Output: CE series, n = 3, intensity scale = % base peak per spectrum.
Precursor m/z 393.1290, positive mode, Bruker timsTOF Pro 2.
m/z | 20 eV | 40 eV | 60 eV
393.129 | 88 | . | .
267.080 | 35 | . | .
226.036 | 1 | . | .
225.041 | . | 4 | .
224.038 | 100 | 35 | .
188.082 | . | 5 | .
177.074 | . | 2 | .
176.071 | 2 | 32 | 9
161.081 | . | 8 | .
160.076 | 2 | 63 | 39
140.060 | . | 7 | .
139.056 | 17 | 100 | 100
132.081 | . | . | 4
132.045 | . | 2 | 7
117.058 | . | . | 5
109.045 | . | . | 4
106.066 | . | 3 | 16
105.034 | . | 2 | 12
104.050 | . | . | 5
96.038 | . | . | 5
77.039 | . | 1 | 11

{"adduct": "[M+H]+", "fragments": "267.080 C12H15N2O3S+, 139.056 C8H8FO+, 77.039 C6H5+", "formula": "C19H21FN2O4S", "smiles": "COc1ccc(CN(C)S(=O)(=O)c2ccc(N3CCCC3=O)cc2)cc1F"}
